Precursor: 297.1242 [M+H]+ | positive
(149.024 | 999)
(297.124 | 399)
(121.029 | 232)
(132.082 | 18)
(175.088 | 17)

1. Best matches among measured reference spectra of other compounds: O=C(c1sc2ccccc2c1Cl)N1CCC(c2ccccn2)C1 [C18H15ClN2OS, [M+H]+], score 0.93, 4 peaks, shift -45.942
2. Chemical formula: C17H16N2O3
3. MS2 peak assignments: 149.024 C8H5O3+, 121.029 C7H5O2+
4. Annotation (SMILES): O=C(c1ccc2c(c1)OCO2)N1CCCC1c1ccccn1
5. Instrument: Bruker timsTOF Pro 2
6. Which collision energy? 20/40/60 eV combined
7. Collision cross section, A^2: 167.8
